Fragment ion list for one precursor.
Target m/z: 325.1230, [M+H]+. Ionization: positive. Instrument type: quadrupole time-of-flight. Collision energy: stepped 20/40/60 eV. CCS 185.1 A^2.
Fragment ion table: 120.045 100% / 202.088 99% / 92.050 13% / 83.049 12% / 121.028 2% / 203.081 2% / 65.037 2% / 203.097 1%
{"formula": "C15H20N2O4S", "smiles": "CC1CC1C(=O)Nc1ccc(C(=O)NCCS(C)(=O)=O)cc1"}
